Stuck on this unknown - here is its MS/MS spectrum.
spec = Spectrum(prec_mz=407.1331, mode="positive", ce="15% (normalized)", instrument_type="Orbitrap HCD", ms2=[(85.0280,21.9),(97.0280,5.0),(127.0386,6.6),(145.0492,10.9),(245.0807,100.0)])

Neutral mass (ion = [M+H]+): 407.1331 - 1.0073 = 406.1258 Da.
Against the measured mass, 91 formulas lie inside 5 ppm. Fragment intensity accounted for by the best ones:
C16H26F4O3S2 -0.3 ppm, 100%
C14H15FN10O4 -0.9 ppm, 100%
C20H22O9 -1.4 ppm, 100%
Coverage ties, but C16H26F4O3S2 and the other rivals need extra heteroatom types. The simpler C20H22O9 is right (-1.4 ppm; RDBE 10).
With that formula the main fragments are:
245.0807 C14H13O4+, loss of an anhydrohexose (C6H10O5)
145.0492 C6H9O4+, loss of C14H14O5
127.0386 C6H7O3+, loss of C14H16O6
97.0280 C5H5O2+, loss of C15H18O7
85.0280 C4H5O2+, loss of C16H18O7
Fragment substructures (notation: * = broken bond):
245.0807 *Oc1cc(O)cc(C=Cc2ccc(O)c(O)c2)c1
What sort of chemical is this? Stilbenes / Stilbene glycosides
Exam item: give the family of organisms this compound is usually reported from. Pinaceae
Verdict: Astringin, formula C20H22O9, SMILES OCC1OC(Oc2cc(O)cc(C=Cc3ccc(O)c(O)c3)c2)C(O)C(O)C1O.
